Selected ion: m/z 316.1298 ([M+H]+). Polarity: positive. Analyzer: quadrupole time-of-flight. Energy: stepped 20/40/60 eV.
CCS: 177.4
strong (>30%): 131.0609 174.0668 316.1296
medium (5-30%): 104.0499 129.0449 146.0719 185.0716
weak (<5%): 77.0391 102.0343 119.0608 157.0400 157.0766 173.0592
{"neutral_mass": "315.1219", "precursor_ion": "C16H18N3O4+", "diagnostic_ions": "77.0391 = phenyl", "formula": "C16H17N3O4", "smiles": "O=C(O)CC1(NC(=O)c2cnc3ccccc3n2)CCOCC1"}
